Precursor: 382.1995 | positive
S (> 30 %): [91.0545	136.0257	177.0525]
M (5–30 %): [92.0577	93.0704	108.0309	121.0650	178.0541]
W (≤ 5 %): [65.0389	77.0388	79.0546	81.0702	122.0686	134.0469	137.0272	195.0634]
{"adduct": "[M+H]+", "formula": "C19H23N7O2", "precursor_ion": "C19H24N7O2+", "groups": "amide; methoxy; benzene ring", "smiles": "COc1ccccc1C1(CNC(=O)c2nc(C)n(-c3nnc[nH]3)n2)CCCC1", "name": "N-{[1-(2-methoxyphenyl)cyclopentyl]methyl}-5-methyl-1-(4H-1,2,4-triazol-3-yl)-1H-1,2,4-triazole-3-carboxamide", "instrument": "Bruker timsTOF Pro 2", "collision_energy": "60 eV", "ccs": "193.7"}
